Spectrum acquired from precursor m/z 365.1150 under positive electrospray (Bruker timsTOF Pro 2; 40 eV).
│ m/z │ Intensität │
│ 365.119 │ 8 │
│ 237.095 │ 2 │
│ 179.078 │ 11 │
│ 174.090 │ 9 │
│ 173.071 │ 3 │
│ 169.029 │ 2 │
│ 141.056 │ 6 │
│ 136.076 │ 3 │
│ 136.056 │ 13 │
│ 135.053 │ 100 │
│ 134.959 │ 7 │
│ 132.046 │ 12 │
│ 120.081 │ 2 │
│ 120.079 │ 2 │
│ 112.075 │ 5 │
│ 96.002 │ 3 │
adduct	[M+Na]+
neutral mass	342.1249
candidate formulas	C17H24Cl2N2O (-2.3 ppm), C15H22N2O5S (+2.4 ppm), C18H27ClS2 (+4.4 ppm), C16H23FN2OS2 (+6.4 ppm), C17H23ClO5 (+7.0 ppm); 74 CHNOPSFCl formulas within 10 ppm
formula	C15H22N2O5S
precursor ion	C15H22N2NaO5S+
fragments	179.078 C7H12N2NaO2+; 135.053 C5H8N2NaO+; 112.075 C6H10NO+
smiles	COCc1cccc(S(=O)(=O)N2CCCC2(COC)C(N)=O)c1
